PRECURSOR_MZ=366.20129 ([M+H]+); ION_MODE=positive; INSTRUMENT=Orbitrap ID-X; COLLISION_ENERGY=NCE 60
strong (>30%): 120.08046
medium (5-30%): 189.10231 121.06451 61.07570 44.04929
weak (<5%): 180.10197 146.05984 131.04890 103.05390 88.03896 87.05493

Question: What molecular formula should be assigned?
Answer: C18H27N3O5
Question: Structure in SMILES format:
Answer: COC(=O)C(Cc1ccccc1)NC(=O)NCCNC(=O)OC(C)(C)C
Question: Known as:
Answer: methyl N-({2-[(tert-butoxycarbonyl)amino]ethyl}carbamoyl)-L-phenylalaninate
